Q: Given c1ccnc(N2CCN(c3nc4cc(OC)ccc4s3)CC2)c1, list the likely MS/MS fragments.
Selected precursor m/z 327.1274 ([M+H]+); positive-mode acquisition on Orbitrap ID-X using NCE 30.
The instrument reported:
-----
121.0759|100
147.0916|24
207.0587|33
327.1272|36
-----
